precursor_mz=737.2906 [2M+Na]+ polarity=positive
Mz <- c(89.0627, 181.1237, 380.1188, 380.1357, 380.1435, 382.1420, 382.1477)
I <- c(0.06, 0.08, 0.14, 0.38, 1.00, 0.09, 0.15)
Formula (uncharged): C19H23N3O2S
Which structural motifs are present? amide, tertiary amine, benzene ring, morpholine, pyrrolidine, thiazole
Assigned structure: Cc1ccc(-c2nc(C(=O)NCC3CN4CCCC4CO3)cs2)cc1
Instrument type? Bruker timsTOF Pro 2
Which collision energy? 60 eV
Collision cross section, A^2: 284.4
